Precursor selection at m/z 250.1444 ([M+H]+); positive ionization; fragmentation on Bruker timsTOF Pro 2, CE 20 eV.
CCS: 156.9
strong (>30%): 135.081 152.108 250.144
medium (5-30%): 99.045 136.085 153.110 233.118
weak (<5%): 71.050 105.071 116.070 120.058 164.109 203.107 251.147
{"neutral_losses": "H3N (ammonia) to 233.118", "formula": "C14H19NO3", "smiles": "COc1cccc(CCNC(=O)C2CCOC2)c1"}
